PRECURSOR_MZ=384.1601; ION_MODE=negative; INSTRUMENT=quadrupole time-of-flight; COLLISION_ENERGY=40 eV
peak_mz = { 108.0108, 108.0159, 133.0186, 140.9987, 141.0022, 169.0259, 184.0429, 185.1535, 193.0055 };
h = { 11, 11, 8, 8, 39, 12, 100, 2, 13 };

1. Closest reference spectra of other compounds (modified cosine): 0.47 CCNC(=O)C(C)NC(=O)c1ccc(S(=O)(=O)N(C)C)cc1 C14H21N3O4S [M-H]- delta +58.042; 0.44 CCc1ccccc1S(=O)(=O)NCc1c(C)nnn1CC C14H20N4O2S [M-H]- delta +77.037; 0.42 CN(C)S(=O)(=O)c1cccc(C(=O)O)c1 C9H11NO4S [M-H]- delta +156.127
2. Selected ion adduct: [M+HCOO]-
3. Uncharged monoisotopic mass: 339.1617
4. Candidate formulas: C16H25N3O3S (+0.7 ppm), C14H27FNO5P (+2.4 ppm), C16H28ClF2NS (+5.9 ppm), C11H23F2N7OS (-10.0 ppm); 41 CHNOPSFCl formulas within 10 ppm
5. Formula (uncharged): C16H25N3O3S
6. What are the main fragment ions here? 184.0429 C8H10NO2S-; 141.0022 C6H5O2S-; 108.0108 C2H6NO2S-
7. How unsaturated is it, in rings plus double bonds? 6
8. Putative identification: 1-cyclohexyl-3-{[4-(dimethylsulfamoyl)phenyl]methyl}urea
9. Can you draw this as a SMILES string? c1cc(S(=O)(=O)N(C)C)ccc1CNC(=O)NC1CCCCC1
